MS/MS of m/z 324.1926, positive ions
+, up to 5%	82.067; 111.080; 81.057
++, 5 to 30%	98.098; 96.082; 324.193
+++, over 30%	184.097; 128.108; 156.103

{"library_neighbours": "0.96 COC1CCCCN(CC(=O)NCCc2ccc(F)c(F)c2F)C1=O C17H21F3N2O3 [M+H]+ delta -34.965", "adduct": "[M+H]+", "formula": "C16H25N3O4", "fragments": "184.097 C9H14NO3+, 156.103 C8H14NO2+, 128.108 C7H14NO+, 98.098 C6H12N+, 96.082 C6H10N+", "smiles": "COC1CCCCN(CC(=O)NCCc2c(C)noc2C)C1=O", "name": "N-[2-(3,5-dimethyl-1,2-oxazol-4-yl)ethyl]-2-(3-methoxy-2-oxoazepan-1-yl)acetamide", "instrument": "Bruker timsTOF Pro 2", "collision_energy": "stepped 20/40/60 eV", "ccs": "165.0"}
